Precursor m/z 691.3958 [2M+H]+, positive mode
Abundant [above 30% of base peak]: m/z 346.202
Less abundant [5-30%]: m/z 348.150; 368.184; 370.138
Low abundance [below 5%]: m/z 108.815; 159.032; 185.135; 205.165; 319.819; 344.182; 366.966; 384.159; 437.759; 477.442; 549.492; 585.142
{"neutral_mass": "345.1940", "formula": "C20H27NO4", "fragments": "346.202 C20H28NO4+", "smiles": "COCC1(C(=O)O)CCCN(C(=O)CC2CC(c3ccccc3)C2)C1", "name": "3-(methoxymethyl)-1-[2-(3-phenylcyclobutyl)acetyl]piperidine-3-carboxylic acid", "instrument": "Bruker timsTOF Pro 2", "collision_energy": "20 eV", "ccs": "253.1"}
